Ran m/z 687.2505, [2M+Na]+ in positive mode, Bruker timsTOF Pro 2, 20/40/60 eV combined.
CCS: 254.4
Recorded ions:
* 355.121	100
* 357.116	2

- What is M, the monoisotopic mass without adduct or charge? 332.1307
- What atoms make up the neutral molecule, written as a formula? C16H20N4O2S
